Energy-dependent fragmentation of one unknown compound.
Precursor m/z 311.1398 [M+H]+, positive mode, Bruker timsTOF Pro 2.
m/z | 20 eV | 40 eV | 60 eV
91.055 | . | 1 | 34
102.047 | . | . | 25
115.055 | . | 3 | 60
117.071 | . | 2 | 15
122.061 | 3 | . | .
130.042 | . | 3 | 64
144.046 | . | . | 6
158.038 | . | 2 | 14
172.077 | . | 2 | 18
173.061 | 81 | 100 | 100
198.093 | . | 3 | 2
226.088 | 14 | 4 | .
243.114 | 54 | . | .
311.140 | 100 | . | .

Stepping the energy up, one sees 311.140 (C18H19N2O3+) lose its lead to 173.061 (C11H9O2+).
- Fragment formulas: 243.114 C14H15N2O2+; 173.061 C11H9O2+; 172.077 C11H10NO+; 158.038 C10H6O2+; 130.042 C9H6O+; 117.071 C9H9+; 115.055 C9H7+; 102.047 C8H6+
- Formula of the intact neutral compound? C18H18N2O3
- Propose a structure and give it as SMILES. CCc1ccc2occ(C(=O)NCc3cnc(C4CC4)o3)c2c1
- Name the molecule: N-[(2-cyclopropyl-1,3-oxazol-5-yl)methyl]-5-ethyl-1-benzofuran-3-carboxamide
